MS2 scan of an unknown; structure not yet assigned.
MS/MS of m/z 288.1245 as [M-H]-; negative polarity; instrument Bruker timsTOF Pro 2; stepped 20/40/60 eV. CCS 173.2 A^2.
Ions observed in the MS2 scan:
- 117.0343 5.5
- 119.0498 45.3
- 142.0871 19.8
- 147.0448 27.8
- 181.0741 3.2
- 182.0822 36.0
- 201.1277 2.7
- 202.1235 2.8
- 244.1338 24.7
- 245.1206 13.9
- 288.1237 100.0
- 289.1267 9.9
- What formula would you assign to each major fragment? 182.0822 C9H12NO3-, 147.0448 C9H7O2-, 119.0498 C8H7O-
- Neutral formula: C16H19NO4
- RDBE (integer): 8
- Groups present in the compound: carboxylic acid, amide, benzene ring
- Which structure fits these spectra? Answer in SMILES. O=C(NC1(C(=O)O)CCCCC1)C1Cc2ccccc2O1
